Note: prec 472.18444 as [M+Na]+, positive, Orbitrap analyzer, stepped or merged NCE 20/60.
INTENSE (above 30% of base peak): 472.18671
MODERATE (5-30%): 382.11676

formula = C25H27N3O5
precursor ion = C25H27N3NaO5+
fragments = 382.11676 C21H17N3NaO3+
smiles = c1cccc2c(=O)c3c(=O)n(CCCC)c(-c4cc(OC)c(OC)c(OC)c4)nc3n(C)c12
